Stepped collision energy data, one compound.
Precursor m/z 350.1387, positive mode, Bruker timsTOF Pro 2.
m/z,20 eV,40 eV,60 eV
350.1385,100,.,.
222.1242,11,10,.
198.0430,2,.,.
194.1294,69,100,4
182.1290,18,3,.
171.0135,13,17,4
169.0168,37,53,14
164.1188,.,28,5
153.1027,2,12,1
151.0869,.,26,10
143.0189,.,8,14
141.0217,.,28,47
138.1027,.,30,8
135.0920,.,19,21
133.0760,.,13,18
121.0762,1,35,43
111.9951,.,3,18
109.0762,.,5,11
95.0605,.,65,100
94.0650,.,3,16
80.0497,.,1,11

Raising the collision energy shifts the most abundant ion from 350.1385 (C16H21ClN5O2+) to 95.0605 (C5H7N2+).
By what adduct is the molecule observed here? [M+H]+
What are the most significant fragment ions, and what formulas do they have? 222.1242 C11H16N3O2+, 194.1294 C10H16N3O+, 182.1290 C9H16N3O+, 169.0168 C7H6ClN2O+, 164.1188 C9H14N3+, 153.1027 C8H13N2O+, 151.0869 C8H11N2O+, 141.0217 C6H6ClN2+
Formula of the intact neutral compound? C16H20ClN5O2
Predicted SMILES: Cn1cc(C2CN(CC(=O)Nc3ccc(Cl)cn3)CC2CO)cn1
